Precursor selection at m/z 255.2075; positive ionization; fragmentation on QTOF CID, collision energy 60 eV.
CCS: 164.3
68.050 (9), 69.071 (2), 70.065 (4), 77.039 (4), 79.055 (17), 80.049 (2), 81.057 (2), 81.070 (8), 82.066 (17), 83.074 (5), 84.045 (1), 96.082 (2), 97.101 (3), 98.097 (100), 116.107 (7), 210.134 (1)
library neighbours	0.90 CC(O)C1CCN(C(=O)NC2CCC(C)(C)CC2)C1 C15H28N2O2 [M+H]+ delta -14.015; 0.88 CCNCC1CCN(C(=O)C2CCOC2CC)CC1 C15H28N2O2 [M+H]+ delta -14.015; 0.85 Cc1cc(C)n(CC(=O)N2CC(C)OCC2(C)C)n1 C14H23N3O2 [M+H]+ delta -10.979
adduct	[M+H]+
neutral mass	254.1994
formula	C14H26N2O2
precursor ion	C14H27N2O2+
fragments	98.097 C6H12N+, 82.066 C5H8N+, 79.055 C6H7+
smiles	C1CCC(C)(CNC(=O)N2CC(C)OC(C)C2)C1
